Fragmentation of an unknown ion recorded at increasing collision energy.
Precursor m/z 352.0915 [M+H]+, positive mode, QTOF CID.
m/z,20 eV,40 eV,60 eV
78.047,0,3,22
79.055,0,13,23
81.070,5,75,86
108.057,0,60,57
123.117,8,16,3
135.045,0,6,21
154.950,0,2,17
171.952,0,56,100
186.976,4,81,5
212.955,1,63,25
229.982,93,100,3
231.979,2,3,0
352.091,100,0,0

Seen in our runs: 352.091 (C17H23BrNO2+) tops the low-energy scan, 171.952 (C6H5BrO+) tops the high-energy scan.
For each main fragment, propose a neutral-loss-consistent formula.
229.982 C8H9BrNO2+; 212.955 C8H6BrO2+; 186.976 C7H8BrO+; 171.952 C6H5BrO+; 154.950 C6H4Br+; 135.045 C8H7O2+; 123.117 C9H15+; 108.057 C7H8O+
Provide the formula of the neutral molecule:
C17H22BrNO2
Annotation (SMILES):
COc1ccc(Br)c(C(=O)NC(C)C2CC3CCC2C3)c1
